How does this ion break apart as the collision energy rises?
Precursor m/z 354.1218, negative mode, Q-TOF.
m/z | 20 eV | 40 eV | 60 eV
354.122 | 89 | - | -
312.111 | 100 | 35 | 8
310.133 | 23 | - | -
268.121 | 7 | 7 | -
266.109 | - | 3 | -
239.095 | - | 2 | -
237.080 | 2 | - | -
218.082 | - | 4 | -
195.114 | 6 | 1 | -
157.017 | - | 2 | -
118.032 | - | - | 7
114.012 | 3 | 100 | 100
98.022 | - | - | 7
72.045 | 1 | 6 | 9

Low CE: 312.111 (C14H19ClN3O3-) most intense. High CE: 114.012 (C5H5ClN-) most intense.
Adduct: [M-H]-
Fragments: 312.111 C14H19ClN3O3-; 310.133 C15H21ClN3O2-; 114.012 C5H5ClN-
Formula: C16H22ClN3O4
Smiles: C(=O)(O)CN(C(C)=O)C1CCCN(C(=O)c2cc(Cl)cn2C)CC1
